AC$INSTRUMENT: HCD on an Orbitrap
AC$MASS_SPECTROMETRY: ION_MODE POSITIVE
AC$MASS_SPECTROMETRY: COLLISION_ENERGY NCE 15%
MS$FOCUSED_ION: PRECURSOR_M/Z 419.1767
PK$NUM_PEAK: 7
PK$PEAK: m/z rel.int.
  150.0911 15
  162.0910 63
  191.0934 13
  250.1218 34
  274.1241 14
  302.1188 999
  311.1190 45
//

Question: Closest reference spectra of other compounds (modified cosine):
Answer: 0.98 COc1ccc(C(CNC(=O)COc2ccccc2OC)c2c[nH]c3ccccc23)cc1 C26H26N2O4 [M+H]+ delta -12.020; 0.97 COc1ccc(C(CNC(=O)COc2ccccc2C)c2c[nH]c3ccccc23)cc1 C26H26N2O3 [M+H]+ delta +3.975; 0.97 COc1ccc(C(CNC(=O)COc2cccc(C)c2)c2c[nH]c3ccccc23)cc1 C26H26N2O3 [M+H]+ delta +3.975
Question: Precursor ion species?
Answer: [M+H]+
Question: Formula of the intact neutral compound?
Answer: C25H23FN2O3
Question: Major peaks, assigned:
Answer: 311.1190 C18H16FN2O2+; 302.1188 C17H17FNO3+; 162.0910 C10H12NO+
Question: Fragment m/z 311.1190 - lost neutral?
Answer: C7H8O
Question: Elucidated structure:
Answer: COc1ccc(C(CNC(=O)COc2ccc(F)cc2)c2c[nH]c3ccccc23)cc1
